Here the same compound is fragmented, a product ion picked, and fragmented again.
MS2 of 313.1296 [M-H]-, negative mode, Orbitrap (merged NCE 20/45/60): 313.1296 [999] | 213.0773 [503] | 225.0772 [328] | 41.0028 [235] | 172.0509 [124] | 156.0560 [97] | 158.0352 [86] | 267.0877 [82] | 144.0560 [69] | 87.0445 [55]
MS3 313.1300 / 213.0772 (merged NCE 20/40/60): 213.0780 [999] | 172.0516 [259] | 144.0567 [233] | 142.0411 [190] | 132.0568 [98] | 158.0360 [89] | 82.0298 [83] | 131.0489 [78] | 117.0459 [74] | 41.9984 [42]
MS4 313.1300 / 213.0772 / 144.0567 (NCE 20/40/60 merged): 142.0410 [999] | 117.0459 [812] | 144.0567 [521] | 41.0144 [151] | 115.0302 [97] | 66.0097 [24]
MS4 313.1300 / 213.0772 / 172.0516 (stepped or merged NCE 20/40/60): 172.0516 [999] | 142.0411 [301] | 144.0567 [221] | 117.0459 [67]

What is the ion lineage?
C16H17N4O3-, minus C5H8O2 gives C11H9N4O-, minus C2H3N gives C9H6N3O-
What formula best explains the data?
C16H18N4O3
Proposed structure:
CCOC(=O)CCc1c(C)[nH]n(-c2nc3ccccc3[nH]2)c1=O
